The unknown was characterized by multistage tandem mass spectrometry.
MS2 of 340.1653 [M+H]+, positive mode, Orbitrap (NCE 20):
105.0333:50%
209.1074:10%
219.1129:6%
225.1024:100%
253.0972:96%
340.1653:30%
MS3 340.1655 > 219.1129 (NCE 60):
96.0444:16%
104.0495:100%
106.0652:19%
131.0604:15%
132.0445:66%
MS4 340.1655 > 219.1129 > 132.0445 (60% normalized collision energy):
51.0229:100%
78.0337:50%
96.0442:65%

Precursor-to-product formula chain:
C19H22N3O3+ -(C7H7NO)-> C12H15N2O2+ -(C4H9NO)-> C8H6NO+
{"formula": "C19H21N3O3", "smiles": "c1cccc(C(=O)NC(Cc2cccnc2)C(=O)NC2CCOC2)c1"}
